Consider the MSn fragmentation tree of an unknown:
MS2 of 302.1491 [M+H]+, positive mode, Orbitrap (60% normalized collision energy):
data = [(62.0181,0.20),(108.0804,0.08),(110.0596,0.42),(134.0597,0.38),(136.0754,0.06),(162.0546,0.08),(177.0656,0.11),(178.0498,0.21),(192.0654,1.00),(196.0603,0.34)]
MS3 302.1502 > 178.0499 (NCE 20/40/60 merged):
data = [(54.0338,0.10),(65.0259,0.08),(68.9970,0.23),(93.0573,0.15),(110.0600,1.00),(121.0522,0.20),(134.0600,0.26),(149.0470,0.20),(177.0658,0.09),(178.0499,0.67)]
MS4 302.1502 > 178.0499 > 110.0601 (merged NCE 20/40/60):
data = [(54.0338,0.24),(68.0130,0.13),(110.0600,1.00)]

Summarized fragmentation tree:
C16H20N3O3+ -(C7H12N2)-> C9H8NO3+ -(C3O2)-> C6H8NO+
Formula: C16H19N3O3
Smiles: COc1cc(=O)n2c(c1C(=O)NCCn1cccc1)CCC2
